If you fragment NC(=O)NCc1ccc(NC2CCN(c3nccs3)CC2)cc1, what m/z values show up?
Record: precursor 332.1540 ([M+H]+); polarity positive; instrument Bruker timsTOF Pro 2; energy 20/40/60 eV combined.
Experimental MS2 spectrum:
```text
272.123 (100)
113.017 (68)
167.064 (35)
139.033 (12)
332.155 (6)
260.122 (5)
86.007 (5)
```
